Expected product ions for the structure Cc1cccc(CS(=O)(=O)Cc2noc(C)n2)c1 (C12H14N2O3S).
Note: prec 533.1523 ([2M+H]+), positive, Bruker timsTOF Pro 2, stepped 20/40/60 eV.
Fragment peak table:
mass | 72.0441 | 103.0542 | 105.0702 | 132.0813 | 161.1077 | 203.1171
Abundance | 0.027 | 0.023 | 1.000 | 0.023 | 0.170 | 0.086
Collision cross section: 216.7
